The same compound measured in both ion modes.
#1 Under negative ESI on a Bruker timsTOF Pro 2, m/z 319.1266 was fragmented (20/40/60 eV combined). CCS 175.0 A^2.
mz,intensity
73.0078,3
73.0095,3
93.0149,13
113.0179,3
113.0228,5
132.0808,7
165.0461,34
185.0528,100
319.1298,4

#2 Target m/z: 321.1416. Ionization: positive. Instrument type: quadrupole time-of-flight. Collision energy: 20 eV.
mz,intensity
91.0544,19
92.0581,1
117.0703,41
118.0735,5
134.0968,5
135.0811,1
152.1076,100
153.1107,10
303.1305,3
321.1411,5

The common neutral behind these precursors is 320.1339 from 319.1266 as [M-H]-, 320.1343 from 321.1416 as [M+H]+.
FORMULA	C17H18F2N2O2
FRAGMENTS	from the [M+H]+ precursor, 134.0968 C9H12N+, 117.0703 C9H9+, 91.0544 C7H7+
SMILES	c1cccc(CC(CO)NC(=O)NCc2cc(F)ccc2F)c1
